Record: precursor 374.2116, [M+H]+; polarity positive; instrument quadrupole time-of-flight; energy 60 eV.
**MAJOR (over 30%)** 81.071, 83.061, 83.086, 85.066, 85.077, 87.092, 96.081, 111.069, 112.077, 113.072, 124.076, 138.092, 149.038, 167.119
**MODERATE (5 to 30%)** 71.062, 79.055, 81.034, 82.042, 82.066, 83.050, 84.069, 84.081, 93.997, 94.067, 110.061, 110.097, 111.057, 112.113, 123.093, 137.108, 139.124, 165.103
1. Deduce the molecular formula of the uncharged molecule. C17H31N3O4S
2. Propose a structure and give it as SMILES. COC(C(=O)N1CCN(S(=O)(=O)N(C)C2CCCCC2)CC1)C1CC1
